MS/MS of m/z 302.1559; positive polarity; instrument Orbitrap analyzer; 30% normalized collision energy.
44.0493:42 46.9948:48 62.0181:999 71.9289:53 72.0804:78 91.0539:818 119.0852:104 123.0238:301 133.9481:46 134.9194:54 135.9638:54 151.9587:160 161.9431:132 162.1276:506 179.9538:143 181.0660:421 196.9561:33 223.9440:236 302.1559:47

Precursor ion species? [M+H]+
What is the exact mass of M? 301.1478
Formulas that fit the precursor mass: C15H21F2NO3 (-1.1 ppm), C18H20FNO2 (+2.7 ppm), C8H21F2N7OS (-3.4 ppm), C10H19N7O4 (-4.1 ppm), C18H23NOS (-4.7 ppm); 14 CHNOPSFCl formulas within 5 ppm
Determine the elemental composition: C18H20FNO2
